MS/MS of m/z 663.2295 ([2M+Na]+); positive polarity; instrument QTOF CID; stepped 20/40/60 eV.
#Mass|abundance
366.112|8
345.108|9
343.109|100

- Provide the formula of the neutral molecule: C16H20N2O3S
- From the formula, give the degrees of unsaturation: 8
- Identified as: 7a-methyl-5-oxo-N-(4,5,6,7-tetrahydro-1-benzofuran-4-yl)-hexahydropyrrolo[2,1-b][1,3]thiazole-3-carboxamide
- Output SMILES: CC12CCC(=O)N1C(C(=O)NC1CCCc3occc31)CS2
